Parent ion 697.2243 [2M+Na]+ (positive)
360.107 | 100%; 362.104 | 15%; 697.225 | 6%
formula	C17H23NO2S2
instrument	Bruker timsTOF Pro 2
collision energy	20 eV
ccs	259.2
